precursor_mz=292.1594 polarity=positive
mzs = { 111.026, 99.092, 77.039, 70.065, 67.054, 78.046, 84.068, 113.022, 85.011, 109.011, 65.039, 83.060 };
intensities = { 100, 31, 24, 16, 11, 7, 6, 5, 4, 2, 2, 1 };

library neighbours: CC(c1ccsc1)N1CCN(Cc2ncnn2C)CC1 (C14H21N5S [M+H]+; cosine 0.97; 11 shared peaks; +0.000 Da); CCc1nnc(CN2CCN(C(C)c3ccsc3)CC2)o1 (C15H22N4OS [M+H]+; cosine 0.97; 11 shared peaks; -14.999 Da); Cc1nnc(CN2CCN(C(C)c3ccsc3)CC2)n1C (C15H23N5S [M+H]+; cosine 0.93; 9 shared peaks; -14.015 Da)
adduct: [M+H]+
formula: C14H21N5S
fragments: 111.026 C6H7S+, 99.092 C5H11N2+, 78.046 C6H6+, 70.065 C4H8N+, 67.054 C5H7+
smiles: c1cc(C(C)N2CCN(Cc3nncn3C)CC2)cs1
instrument: Bruker timsTOF Pro 2
collision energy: 60 eV
ccs: 163.2
